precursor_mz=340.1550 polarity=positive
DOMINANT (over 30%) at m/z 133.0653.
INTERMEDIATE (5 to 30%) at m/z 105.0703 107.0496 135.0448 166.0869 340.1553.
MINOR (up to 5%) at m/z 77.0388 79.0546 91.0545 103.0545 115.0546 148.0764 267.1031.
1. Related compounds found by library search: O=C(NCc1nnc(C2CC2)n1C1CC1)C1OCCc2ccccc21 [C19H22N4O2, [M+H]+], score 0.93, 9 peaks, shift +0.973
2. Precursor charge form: [M+H]+
3. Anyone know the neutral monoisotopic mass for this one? 339.1471
4. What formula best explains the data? C20H21NO4
5. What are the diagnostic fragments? 91.0545 = benzyl/tropylium, 77.0388 = phenyl
6. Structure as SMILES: CN(Cc1ccc(C(=O)O)cc1)C(=O)CC1OCCc2ccccc21
7. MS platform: Bruker timsTOF Pro 2
8. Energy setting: 20/40/60 eV combined
9. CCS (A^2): 176.9
